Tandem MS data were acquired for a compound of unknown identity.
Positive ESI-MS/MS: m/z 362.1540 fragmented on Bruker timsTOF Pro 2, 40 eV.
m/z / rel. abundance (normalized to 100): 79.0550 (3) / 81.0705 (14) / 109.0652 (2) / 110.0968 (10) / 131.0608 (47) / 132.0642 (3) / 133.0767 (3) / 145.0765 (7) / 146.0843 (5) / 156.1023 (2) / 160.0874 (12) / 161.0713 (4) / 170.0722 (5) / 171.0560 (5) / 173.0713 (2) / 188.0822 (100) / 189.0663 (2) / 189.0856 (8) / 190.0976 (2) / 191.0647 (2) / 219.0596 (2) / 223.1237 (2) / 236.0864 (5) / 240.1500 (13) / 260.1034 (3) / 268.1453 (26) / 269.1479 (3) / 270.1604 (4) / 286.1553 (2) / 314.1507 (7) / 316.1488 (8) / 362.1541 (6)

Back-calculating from [M+H]+, 362.1540 - 1.0073 yields a neutral mass of 361.1467 Da.
Accurate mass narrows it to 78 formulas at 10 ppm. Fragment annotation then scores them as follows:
C13H18F3N7O2 -1.9 ppm, 83%
C18H23N3O3S +2.0 ppm, 90%
C12H24N7O2PS +4.8 ppm, 87%
Scoring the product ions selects C18H23N3O3S (mass error +2.0 ppm, RDBE 9).
Consistent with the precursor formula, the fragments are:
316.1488 C17H22N3OS+, loss of formic acid (or H2O + CO) (CH2O2)
314.1507 C17H20N3O3+, loss of methanethiol (CH4S)
268.1453 C16H18N3O+, loss of C2H6O2S
240.1500 C15H18N3+, loss of C3H6O3S
188.0822 C10H10N3O+, loss of C8H14O2S
160.0874 C9H10N3+, loss of C9H14O3S
131.0608 C8H7N2+, loss of C10H17NO3S
110.0968 C7H12N+, loss of C11H12N2O3S
81.0705 C6H9+, loss of C12H15N3O3S
Identified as 1-(2-{2-[(methylsulfanyl)methyl]-1H-1,3-benzodiazol-1-yl}acetamido)cyclohexane-1-carboxylic acid (C18H23N3O3S); SMILES: CSCc1nc2ccccc2n1CC(=O)NC1(C(=O)O)CCCCC1
